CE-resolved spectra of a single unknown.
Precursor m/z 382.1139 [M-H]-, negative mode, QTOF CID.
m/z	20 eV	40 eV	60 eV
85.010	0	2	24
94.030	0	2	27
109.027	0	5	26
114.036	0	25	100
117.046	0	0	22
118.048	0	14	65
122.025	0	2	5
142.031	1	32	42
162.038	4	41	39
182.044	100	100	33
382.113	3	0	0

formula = C16H16F3N5O3
smiles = O=C(O)C1CN(C(=O)NCc2ncnn2-c2ccccc2)CC1C(F)(F)F
